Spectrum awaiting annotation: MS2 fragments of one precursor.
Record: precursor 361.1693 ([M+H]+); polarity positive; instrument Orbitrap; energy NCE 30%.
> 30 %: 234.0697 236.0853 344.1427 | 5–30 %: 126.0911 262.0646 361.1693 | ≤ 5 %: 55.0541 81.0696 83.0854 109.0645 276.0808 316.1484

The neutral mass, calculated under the [M+H]+ assumption, is 361.1693 - 1.0073 = 360.1620 Da.
Against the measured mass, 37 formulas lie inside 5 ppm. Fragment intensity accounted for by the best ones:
C18H24N4O2S +0.1 ppm, 100%
C12H23F3N4O5 -0.1 ppm, 100%
C17H26ClFN2O3 +1.2 ppm, 100%
While C18H24N4O2S and C12H23F3N4O5 explain an equal share of the peaks, the assignment goes to C18H24N4O2S (+0.1 ppm, RDBE 9).
Major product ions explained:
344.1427 C18H22N3O2S+, loss of ammonia (H3N)
262.0646 C12H12N3O2S+, loss of C6H13N
236.0853 C11H14N3OS+, loss of C7H11NO
234.0697 C11H12N3OS+, loss of C7H13NO
126.0911 C7H12NO+, loss of C11H13N3OS
83.0854 C6H11+, loss of C12H14N4O2S
Cleavage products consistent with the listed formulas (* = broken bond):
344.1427 *C1CCCC(C(=O)Nc2ccc3nc(N4CCOCC4)sc3c2)C1
262.0646 *C(=O)Nc1ccc2nc(N3CCOCC3)sc2c1
236.0853 *Nc1ccc2nc(N3CCOCC3)sc2c1
234.0697 *Nc1ccc2nc(N3CCOCC3)sc2c1
Assigned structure c1(NC(=O)C2CCCC(N)C2)ccc2nc(N3CCOCC3)sc2c1; molecular formula C18H24N4O2S.
